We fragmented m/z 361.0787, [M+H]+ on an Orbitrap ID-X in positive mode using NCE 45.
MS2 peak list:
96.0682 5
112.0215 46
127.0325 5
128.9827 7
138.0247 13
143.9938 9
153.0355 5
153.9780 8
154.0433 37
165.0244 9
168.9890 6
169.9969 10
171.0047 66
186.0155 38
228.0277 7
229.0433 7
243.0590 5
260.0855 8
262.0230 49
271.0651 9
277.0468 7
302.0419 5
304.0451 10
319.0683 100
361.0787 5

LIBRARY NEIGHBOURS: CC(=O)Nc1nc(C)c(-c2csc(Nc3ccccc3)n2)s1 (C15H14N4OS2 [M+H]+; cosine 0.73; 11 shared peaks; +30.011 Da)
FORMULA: C16H16N4O2S2
PRECURSOR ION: C16H17N4O2S2+
FRAGMENTS: 319.0683 C14H15N4OS2+; 302.0419 C14H12N3OS2+; 138.0247 C6H6N2S+; 127.0325 C5H7N2S+
SMILES: COc1ccccc1Nc1nc(-c2sc(NC(C)=O)nc2C)cs1
